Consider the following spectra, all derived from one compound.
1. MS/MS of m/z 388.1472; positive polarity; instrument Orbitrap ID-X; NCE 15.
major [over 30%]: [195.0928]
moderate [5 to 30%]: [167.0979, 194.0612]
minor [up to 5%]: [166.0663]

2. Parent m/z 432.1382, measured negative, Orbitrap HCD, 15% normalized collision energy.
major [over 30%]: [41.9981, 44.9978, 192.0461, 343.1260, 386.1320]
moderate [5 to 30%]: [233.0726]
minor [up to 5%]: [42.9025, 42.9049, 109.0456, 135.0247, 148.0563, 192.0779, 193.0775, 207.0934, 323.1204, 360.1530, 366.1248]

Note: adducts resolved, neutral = 387.1399 from 388.1472 as [M+H]+; 387.1400 from 432.1382 as [M+HCOO]-.
formula	C20H19F2N3O3
fragments	from the [M+HCOO]- precursor, 386.1320 C20H18F2N3O3-, 343.1260 C19H17F2N2O2-, 233.0726 C12H10FN2O2-, 192.0461 C10H7FNO2-, 41.9981 CNO-
smiles	Fc1cccc(CC(=O)NCC(=O)N2CCNC(=O)C2c2ccccc2F)c1
